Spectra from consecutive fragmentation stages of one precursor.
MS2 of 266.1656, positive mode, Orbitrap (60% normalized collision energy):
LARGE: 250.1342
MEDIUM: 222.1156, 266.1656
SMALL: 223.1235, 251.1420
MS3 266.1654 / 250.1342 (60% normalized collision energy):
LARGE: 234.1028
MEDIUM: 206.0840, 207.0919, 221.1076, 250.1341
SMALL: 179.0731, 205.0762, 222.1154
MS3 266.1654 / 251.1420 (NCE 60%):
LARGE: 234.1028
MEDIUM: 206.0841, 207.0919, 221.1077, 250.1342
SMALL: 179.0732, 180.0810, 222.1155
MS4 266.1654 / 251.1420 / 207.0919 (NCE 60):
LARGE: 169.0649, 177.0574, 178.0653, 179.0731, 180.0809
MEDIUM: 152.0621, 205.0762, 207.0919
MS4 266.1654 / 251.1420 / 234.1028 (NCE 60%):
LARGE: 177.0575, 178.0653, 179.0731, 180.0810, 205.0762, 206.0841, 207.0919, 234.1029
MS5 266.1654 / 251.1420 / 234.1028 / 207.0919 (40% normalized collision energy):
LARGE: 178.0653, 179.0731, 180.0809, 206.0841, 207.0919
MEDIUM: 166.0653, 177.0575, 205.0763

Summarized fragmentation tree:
C17H20N3+, minus CH4 gives C16H16N3+
C17H20N3+, minus CH3 gives C16H17N3+, minus C2H6N gives C14H11N2+
C17H20N3+, minus CH3 gives C16H17N3+, minus CH5 gives C15H12N3+, minus CHN gives C14H11N2+
Ion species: [M+H]+
From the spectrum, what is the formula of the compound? C17H19N3
Compound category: Organoheterocyclic compounds > Quinolines and derivatives > Benzoquinolines
What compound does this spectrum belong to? Acridine orange
Resolved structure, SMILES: CN(C)c1ccc2cc3ccc(N(C)C)cc3nc2c1
